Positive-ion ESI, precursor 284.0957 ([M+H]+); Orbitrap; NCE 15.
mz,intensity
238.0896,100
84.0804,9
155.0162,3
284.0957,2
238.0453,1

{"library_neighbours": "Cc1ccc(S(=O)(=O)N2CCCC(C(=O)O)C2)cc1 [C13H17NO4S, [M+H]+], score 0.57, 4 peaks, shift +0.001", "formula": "C13H17NO4S", "neutral_losses": "CH2O2 (formic acid (or H2O + CO)) to 238.0896", "smiles": "Cc1ccc(S(=O)(=O)N2CCCCC2C(=O)O)cc1"}
